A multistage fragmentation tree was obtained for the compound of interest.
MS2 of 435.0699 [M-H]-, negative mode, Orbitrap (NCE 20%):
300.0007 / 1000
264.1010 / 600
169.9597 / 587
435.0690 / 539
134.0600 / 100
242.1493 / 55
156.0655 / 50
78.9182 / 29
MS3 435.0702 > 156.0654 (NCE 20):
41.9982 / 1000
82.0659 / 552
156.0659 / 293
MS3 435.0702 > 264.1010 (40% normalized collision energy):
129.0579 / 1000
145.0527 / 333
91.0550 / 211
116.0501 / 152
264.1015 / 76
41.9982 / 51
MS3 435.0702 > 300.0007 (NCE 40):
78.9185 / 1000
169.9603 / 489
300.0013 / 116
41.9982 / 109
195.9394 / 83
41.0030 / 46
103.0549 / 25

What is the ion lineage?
C23H20BrN2O2- -(C6H6BrN)-> C17H14NO2-
C23H20BrN2O2- -(C8H9NO)-> C15H11BrNO-
Question: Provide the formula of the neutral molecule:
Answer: C23H21BrN2O2
Question: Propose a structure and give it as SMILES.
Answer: Cc1ccc(C(=O)NC(Cc2ccccc2)C(=O)Nc2ccc(Br)cc2)cc1
